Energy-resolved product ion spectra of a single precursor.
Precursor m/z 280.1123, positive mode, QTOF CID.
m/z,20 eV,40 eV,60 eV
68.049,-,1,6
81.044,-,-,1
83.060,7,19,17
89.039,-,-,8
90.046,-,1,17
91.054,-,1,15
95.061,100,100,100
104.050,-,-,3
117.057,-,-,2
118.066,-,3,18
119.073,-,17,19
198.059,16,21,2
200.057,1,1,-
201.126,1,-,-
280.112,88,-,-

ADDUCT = [M+H]+
FORMULA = C13H17N3O2S
SMILES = c1(C)ccc(NCc2ccnn2C)cc1S(C)(=O)=O
NAME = 3-methanesulfonyl-4-methyl-N-[(1-methyl-1H-pyrazol-5-yl)methyl]aniline
